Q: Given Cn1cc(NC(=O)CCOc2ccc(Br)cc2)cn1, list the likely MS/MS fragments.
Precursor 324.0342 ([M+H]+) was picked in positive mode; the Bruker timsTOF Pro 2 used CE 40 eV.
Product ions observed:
{"m_z": [71.0605,77.0387,78.0465,81.0449,95.0608,96.0557,97.0632,98.0714,106.0412,109.0761,110.0722,124.0508,134.0713,152.0825,154.9495,156.9651,184.9601], "int": [13,6,10,11,5,100,29,63,6,7,10,71,6,18,12,10,33]}
Collision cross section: 165.3
